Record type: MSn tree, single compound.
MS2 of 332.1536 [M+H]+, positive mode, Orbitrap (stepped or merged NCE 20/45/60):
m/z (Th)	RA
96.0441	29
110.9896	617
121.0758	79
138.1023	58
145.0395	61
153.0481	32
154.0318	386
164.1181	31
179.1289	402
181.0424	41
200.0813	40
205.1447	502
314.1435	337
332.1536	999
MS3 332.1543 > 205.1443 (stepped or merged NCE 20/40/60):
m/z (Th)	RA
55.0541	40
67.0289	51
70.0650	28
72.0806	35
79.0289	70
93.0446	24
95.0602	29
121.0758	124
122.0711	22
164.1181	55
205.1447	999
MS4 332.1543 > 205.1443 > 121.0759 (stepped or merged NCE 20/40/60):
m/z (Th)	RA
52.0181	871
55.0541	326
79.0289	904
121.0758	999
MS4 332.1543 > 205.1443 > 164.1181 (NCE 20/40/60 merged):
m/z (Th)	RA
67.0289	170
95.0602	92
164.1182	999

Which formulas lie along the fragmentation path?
C16H22N5OS+ -(C5H5NOS)-> C11H17N4+ -(C4H8N2)-> C7H9N2+
C16H22N5OS+ -(C5H5NOS)-> C11H17N4+ -(C2H3N)-> C9H14N3+
- So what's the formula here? C16H21N5OS
- Structure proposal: c1(C(=O)NCCNc2cc(N3CCCC3)nc(C)n2)cccs1
